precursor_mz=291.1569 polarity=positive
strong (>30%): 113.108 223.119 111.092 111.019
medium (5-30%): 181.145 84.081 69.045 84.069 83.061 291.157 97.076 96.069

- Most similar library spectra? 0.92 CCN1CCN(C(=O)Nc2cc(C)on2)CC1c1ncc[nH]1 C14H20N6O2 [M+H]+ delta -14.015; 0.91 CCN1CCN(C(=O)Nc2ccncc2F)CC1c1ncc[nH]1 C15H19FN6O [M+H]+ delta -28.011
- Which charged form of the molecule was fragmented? [M+H]+
- Which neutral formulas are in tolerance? C13H18N6O2 (+1.7 ppm), C18H23FS (-2.8 ppm), C13H26N2OS2 (+3.3 ppm), C8H19ClN10 (+4.7 ppm), C7H20F2N6O4 (-6.2 ppm); 22 CHNOPSFCl formulas within 10 ppm
- From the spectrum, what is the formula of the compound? C13H18N6O2
- Ion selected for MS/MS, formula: C13H19N6O2+
- Note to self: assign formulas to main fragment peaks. 223.119 C10H15N4O2+, 181.145 C9H17N4+, 113.108 C6H13N2+, 111.092 C6H11N2+, 111.019 C4H3N2O2+, 84.081 C5H10N+, 84.069 C4H8N2+, 69.045 C3H5N2+
- Structure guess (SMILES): O=C(Nc1ccon1)N1CCN(CC)C(c2ncc[nH]2)C1
- State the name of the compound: 4-ethyl-3-(1H-imidazol-2-yl)-N-(1,2-oxazol-3-yl)piperazine-1-carboxamide
- Which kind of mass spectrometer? Bruker timsTOF Pro 2
- Collision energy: stepped 20/40/60 eV
- CCS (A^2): 163.5
